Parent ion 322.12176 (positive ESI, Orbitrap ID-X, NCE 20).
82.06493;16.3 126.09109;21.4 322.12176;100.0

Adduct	[M+H]+
Formula	C15H19N3O3S
Fragments	82.06493 C5H8N+
Smiles	CS(=O)(=O)c1ccc(-c2noc(CCC3CCNC3)n2)cc1
